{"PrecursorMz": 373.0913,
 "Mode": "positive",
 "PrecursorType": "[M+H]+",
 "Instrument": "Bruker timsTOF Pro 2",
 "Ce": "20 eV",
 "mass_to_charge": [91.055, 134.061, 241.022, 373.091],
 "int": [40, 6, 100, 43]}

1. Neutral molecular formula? C18H11F3N4O2
2. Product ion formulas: 91.055 C7H7+
3. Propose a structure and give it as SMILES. FC(F)(F)c1nc(-c2ccc(-c3nc(Cc4ccccc4)no3)cc2)no1
